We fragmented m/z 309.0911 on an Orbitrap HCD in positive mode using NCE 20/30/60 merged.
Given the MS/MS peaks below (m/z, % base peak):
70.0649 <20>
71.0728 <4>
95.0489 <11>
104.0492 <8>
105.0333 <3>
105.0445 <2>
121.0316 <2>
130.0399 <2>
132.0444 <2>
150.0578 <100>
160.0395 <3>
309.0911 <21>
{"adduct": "[M+H]+", "formula": "C14H16N2O4S", "smiles": "CS(=O)(=O)C1CCN(C(=O)Cc2noc3ccccc23)C1"}
